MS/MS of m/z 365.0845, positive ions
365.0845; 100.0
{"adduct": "[M+H]+", "formula": "C14H16N6O2S2", "rdbe": "10", "instrument": "Orbitrap ID-X", "collision_energy": "20% (normalized)"}
